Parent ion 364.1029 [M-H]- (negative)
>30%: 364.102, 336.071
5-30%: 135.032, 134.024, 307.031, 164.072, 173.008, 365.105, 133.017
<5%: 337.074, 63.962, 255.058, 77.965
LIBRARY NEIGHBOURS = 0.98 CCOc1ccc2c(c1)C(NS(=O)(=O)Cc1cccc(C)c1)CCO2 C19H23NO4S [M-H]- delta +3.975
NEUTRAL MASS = 365.1097
CANDIDATE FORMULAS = C9H22F2N5O4PS (+1.0 ppm), C18H20FNO4S (+1.3 ppm), C19H21F2NS2 (+5.0 ppm), C9H19F4N7S2 (+6.1 ppm); 100 CHNOPSFCl formulas within 10 ppm
FORMULA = C18H20FNO4S
FRAGMENTS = 336.071 C16H15FNO4S-; 307.031 C14H10FNO4S-; 173.008 C7H6FO2S-; 164.072 C9H10NO2-; 63.962 O2S-
RDBE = 9
SMILES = O(CC)c1ccc2c(c1)C(NS(=O)(=O)Cc1ccc(F)cc1)CCO2
INSTRUMENT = Bruker timsTOF Pro 2
COLLISION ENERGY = 20/40/60 eV combined
CCS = 182.3
